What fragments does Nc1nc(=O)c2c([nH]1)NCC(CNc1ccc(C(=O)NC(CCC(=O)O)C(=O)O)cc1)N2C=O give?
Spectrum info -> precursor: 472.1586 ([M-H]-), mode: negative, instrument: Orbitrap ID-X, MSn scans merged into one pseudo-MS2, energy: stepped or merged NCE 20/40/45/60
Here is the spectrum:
ions <- data.frame(masses = c(228.1246, 272.1144, 128.0349, 271.1304, 92.0503, 186.0278, 68.0252, 41.0143, 315.1200, 95.0361, 136.0400, 66.0095, 472.1564, 107.0487, 230.0928, 199.0983, 123.0673, 357.1669, 135.0560, 148.0400),
  heights = c(100, 60, 57, 49, 44, 28, 26, 19, 19, 14, 14, 12, 12, 11, 9, 8, 7, 6, 6, 6))
